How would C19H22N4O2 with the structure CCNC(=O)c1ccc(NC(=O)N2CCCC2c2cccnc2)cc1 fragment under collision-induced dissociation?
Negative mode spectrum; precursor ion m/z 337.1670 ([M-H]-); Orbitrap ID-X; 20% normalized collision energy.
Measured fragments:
      mass   Relative        ion
   41.9981         22       CNO-
  147.0922         13   C9H11N2-
  189.0663         35 C10H9N2O2-
  337.1667        100 C19H21N4O2-
